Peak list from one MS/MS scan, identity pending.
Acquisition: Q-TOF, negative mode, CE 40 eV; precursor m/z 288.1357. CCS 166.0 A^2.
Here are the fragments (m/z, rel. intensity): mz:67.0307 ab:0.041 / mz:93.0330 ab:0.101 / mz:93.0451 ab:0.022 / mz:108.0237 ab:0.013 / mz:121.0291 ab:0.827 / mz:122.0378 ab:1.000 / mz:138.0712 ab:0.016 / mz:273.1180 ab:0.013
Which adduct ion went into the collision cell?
[M-H]-
Give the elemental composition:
C15H19N3O3
Functional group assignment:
amide; phenol; methoxy; benzene ring; pyrazole
SMILES:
COc1cc(CCNC(=O)CCn2cccn2)ccc1O
